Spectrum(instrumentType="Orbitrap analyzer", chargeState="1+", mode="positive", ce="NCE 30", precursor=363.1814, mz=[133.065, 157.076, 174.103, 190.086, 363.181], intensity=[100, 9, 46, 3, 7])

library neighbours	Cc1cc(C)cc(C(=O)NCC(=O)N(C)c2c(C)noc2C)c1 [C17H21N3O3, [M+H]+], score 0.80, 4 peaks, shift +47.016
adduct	[M+H]+
formula	C21H22N4O2
fragments	190.086 C11H12NO2+, 174.103 C10H12N3+, 157.076 C10H9N2+, 133.065 C9H9O+
smiles	c1(CNC(=O)CNC(=O)c2cc(C)cc(C)c2)ccccc1-n1ccnc1
